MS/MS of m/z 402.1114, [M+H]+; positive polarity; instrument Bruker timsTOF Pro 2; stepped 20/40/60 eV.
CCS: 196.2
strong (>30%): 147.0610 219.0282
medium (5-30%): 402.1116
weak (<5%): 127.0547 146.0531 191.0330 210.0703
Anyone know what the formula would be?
C20H20FN3OS2
Molecular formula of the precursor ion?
C20H21FN3OS2+
Assigned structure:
Cc1csc(N2CCN(C(=O)c3cc(C)c(-c4ccc(F)cc4)s3)CC2)n1
